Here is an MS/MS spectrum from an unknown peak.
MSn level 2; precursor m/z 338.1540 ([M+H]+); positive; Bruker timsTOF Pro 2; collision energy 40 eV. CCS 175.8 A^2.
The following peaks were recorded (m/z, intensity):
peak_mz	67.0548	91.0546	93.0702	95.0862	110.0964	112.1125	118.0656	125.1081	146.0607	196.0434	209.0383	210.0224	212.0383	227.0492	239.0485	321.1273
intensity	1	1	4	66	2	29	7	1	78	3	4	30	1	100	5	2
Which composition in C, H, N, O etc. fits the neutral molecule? C16H23N3O3S
Which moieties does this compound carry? lactam, primary amine, sulfonamide, benzene ring
Top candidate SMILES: NCC1CCCCC1NS(=O)(=O)c1ccc2c(c1)C(=O)NCC2
